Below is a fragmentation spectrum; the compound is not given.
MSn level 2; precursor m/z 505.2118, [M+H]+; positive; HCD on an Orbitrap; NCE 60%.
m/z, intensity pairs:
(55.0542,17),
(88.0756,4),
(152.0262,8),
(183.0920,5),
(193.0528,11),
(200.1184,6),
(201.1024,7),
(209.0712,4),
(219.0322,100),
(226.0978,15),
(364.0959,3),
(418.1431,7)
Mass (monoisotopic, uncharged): 504.2041. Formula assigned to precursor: C27H30ClN6O2+. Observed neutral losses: C4H9NO (morpholine) to 418.1431. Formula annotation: C27H29ClN6O2. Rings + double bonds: 16. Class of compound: Benzenoids > Benzene and substituted derivatives > Anilides. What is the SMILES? Cc1c(C(=O)Nc2ccc(N3CCC(N4CCOCC4)CC3)c(C#N)c2)cnn1-c1ccc(Cl)cc1.
